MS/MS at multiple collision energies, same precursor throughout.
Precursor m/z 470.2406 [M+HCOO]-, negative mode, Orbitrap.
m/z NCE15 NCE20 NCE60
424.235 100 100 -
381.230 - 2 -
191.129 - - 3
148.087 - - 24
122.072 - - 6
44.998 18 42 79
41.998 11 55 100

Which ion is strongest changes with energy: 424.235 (C23H30N5O3-) at the low end, 41.998 (CNO-) at the high end.
Label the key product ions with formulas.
424.235 C23H30N5O3-; 41.998 CNO-
Molecular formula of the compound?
C23H31N5O3
Proposed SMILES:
C(C)(CC(=O)N1CCN(c2nnc(C)c(C)c2C(N)=O)CC1)Cc1ccccc1OC
